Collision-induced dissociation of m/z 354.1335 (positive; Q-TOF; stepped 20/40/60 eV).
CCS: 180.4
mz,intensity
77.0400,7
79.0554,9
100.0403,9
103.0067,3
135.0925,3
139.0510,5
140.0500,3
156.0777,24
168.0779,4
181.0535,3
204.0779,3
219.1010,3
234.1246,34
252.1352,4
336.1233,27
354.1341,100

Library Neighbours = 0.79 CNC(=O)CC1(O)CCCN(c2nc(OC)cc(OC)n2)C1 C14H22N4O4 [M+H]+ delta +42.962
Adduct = [M+H]+
Neutral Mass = 353.1255
Formula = C15H20ClN5O3
Precursor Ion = C15H21ClN5O3+
Smiles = COc1cc(OC)nc(NC2CC(Cn3cc(Cl)cn3)CC2O)n1
Name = rac-(1R,2R)-4-[(4-chloro-1H-pyrazol-1-yl)methyl]-2-[(4,6-dimethoxypyrimidin-2-yl)amino]cyclopentan-1-ol
